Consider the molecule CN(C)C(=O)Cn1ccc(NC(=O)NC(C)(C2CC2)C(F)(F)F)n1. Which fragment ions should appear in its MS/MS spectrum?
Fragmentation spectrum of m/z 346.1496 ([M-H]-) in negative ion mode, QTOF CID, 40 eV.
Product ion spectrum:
                   mz    relative abundance
              81.0337                   100
              94.0306                    31
              94.0411                    74
             122.0348                    13
             122.0391                     3
             139.0863                     4
             167.0918                     5
